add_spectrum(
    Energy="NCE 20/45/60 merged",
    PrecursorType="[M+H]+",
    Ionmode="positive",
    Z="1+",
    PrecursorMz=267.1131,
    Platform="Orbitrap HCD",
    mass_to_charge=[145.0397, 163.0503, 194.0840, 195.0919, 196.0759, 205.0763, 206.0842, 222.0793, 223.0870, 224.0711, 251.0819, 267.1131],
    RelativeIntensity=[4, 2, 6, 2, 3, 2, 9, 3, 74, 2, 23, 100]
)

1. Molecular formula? C16H14N2O2
2. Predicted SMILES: COc1cc2nc(-c3ccccc3)cnc2cc1OC
